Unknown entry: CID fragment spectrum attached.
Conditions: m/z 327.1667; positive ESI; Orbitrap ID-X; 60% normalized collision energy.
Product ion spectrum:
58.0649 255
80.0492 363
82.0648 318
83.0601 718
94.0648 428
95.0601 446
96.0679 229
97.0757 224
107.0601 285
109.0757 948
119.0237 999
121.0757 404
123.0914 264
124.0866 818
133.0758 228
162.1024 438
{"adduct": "[M+H]+", "formula": "C15H18N8O", "smiles": "CN1CC(NC(=O)c2ccn3nnnc3c2)C(c2cncn2C)C1"}
